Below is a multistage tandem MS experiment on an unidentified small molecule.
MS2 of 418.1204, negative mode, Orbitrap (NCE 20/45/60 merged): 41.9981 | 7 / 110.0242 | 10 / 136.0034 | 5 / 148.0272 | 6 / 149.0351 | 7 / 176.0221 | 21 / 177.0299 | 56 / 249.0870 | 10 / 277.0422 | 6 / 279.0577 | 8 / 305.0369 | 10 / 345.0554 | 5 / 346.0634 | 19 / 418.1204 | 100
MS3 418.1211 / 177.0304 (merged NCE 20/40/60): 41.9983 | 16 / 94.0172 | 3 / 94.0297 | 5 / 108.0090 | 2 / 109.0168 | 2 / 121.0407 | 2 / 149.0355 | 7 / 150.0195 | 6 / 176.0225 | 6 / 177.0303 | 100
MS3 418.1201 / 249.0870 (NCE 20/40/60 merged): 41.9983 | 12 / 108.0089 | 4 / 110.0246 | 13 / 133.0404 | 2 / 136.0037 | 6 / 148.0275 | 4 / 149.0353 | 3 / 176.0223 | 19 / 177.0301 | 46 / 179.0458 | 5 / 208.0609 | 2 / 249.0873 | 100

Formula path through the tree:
C20H18F2N3O5-, minus C12H13F2NO2 gives C8H5N2O3-
C20H18F2N3O5-, minus C8H5F2NO gives C12H13N2O4-
1. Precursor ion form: [M-H]-
2. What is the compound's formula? C20H19F2N3O5
3. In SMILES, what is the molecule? c1(C(=O)NCc2ccc(F)cc2F)cn2c(c(O)c1=O)C(=O)N1C(C)CCOC1C2
4. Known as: Dolutegravir
